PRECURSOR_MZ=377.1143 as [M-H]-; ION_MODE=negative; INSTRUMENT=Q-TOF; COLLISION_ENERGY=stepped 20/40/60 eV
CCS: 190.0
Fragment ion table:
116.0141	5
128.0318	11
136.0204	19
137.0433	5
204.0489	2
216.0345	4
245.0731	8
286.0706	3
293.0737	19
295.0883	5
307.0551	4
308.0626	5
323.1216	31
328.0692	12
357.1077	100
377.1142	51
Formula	C19H20F2N2O2S
Smiles	CCN(CC(=O)Nc1c(F)cccc1F)C(=O)c1csc2c1CCCC2
